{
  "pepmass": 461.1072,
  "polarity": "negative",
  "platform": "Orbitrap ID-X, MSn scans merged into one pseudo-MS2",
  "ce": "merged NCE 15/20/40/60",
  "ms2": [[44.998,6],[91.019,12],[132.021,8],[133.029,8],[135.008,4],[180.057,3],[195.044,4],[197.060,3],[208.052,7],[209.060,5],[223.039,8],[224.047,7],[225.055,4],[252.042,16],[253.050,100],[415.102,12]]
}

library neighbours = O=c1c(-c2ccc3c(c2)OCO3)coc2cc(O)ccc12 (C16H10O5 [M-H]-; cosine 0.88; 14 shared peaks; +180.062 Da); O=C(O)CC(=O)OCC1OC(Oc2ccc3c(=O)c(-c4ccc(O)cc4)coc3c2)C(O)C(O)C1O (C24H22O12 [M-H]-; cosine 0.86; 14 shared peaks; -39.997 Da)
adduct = [M+HCOO]-
formula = C21H20O9
fragments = 415.102 C21H19O9-, 253.050 C15H9O4-, 252.042 C15H8O4-, 132.021 C8H4O2-, 91.019 C6H3O-
neutral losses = CH2O2 (formic acid from the adduct) to 415.102
rdbe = 12
class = Isoflavonoids / Isoflavonoid O-glycosides
groups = phenol, alcohol, glycoside, benzene ring
smiles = O=c1c(-c2ccc(O)cc2)coc2cc(OC3OC(CO)C(O)C(O)C3O)ccc12
name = Daidzin
main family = Fabaceae
